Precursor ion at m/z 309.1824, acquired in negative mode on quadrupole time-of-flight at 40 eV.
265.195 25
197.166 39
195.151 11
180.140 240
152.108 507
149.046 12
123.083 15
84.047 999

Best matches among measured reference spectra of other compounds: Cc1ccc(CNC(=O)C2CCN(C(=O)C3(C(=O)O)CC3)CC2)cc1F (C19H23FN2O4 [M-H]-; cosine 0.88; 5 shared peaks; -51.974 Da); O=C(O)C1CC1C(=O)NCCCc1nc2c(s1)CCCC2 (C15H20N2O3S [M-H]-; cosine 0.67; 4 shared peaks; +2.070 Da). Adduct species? [M-H]-. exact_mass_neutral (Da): 310.1893. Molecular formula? C16H26N2O4. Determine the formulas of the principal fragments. 197.166 C11H21N2O-, 180.140 C11H18NO-, 152.108 C9H14NO-, 84.047 C4H6NO-. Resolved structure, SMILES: C(C)(C)C(C)NC(=O)C1CCN(C(=O)C2(C(=O)O)CC2)CC1.
